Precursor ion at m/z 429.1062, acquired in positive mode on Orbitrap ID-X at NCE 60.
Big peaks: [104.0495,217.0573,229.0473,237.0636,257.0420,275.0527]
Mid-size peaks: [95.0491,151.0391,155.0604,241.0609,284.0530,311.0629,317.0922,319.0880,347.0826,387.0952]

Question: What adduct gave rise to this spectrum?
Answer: [M+H]+
Question: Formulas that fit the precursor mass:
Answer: C15H24O12S (+0.2 ppm), C22H15F3N2O4 (+1.2 ppm), C18H24Cl2F2O5 (+4.8 ppm), C14H26Cl2F3N2O3P (-4.9 ppm); 142 CHNOPSFCl formulas within 5 ppm
Question: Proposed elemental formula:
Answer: C22H15F3N2O4
Question: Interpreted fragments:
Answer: 317.0922 C19H13N2O3+, 257.0420 C12H8F3O3+, 229.0473 C11H8F3O2+
Question: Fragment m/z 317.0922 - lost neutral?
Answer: C3H3F3O
Question: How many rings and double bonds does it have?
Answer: 15
Question: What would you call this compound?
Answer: 8-methyl-4-oxo-3-(1-phenyl-1H-pyrazol-4-yl)-2-(trifluoromethyl)-4H-chromen-7-yl acetate
Question: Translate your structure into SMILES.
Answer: c1(-c2c(C(F)(F)F)oc3c(C)c(OC(C)=O)ccc3c2=O)cnn(-c2ccccc2)c1
